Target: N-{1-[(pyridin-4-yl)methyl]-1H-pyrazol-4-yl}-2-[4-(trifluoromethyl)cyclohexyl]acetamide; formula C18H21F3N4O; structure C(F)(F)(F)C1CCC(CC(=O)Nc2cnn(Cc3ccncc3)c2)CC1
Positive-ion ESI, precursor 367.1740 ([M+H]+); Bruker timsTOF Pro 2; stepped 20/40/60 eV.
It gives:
80.0496 19 C5H6N+
92.0496 6 C6H6N+
93.0574 15
96.0558 23 C4H6N3+
119.0607 5
125.0764 2 C8H10F+
131.0612 5
158.0719 14
174.0903 4
175.0982 5 C9H11N4+
288.1322 6 C13H17F3N3O+
367.1743 100 C18H22F3N4O+
